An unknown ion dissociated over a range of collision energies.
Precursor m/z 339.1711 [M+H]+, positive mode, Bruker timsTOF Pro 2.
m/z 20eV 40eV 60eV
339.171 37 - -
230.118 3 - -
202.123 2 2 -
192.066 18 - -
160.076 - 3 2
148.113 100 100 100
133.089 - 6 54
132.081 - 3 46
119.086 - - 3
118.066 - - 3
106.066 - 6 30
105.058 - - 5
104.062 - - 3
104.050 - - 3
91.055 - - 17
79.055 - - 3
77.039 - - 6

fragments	192.066 C10H10NO3+, 148.113 C10H14N+, 133.089 C9H11N+, 132.081 C9H10N+, 106.066 C7H8N+, 91.055 C7H7+
formula	C20H22N2O3
smiles	CC(C)c1cccc(N2CC(C(=O)Nc3ccccc3O)CC2=O)c1
